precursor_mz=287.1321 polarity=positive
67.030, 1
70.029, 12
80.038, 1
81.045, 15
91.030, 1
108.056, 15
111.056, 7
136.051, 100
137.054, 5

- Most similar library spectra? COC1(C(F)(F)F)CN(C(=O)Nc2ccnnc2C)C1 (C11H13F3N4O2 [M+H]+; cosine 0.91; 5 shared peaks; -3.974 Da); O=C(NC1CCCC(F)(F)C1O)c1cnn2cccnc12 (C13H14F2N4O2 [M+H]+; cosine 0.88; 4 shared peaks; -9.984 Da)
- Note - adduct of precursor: [M+H]+
- Composition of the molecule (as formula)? C12H16F2N4O2
- Best-matching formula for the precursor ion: C12H17F2N4O2+
- Which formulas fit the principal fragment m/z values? 136.051 C6H6N3O+, 111.056 C5H7N2O+, 70.029 C3H4NO+
- What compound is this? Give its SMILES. Cc1nnccc1NC(=O)N1CCOCC1CC(F)F
- Instrument: Bruker timsTOF Pro 2
- Energy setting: 60 eV
